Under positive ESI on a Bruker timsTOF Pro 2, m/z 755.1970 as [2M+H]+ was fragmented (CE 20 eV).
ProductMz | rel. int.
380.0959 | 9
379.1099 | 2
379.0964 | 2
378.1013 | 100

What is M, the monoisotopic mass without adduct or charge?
377.0933
What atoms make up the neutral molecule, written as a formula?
C18H19NO6S
Formula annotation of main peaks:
378.1013 C18H20NO6S+
